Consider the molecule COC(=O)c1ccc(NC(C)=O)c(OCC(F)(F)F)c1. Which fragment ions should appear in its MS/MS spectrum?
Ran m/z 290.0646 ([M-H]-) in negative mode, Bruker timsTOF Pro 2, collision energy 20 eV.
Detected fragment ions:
# over 30%
160.040 [C9H6NO2-],208.042 [C10H7FNO3-]
# 5 to 30%
174.019 [C9H4NO3-],187.027 [C10H5NO3-],188.035 [C10H6NO3-],290.064 [C12H11F3NO4-]
# up to 5%
165.043 [C8H7NO3-],228.047 [C10H8F2NO3-]
Ion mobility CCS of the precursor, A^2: 160.4
